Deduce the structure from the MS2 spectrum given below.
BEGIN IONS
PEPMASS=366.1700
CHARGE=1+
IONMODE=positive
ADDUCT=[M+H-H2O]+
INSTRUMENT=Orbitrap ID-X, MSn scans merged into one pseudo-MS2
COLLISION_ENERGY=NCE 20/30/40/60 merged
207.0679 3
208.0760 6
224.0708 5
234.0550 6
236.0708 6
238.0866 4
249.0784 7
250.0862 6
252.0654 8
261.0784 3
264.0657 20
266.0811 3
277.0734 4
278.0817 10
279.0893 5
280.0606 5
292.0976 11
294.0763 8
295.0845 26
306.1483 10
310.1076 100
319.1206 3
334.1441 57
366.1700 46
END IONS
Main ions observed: 334.1441 C21H20NO3+; 310.1076 C18H16NO4+; 295.0845 C17H13NO4+
Formula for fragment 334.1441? C21H20NO3+
Top-ranked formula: C22H25NO5
Calculate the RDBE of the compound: 11
Any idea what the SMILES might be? COc1ccc(C2(O)c3c(ccc(CC=C(C)C)c3O)NC(=O)C2OC)cc1
Compound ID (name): peniprequinolone
Genus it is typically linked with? Penicillium
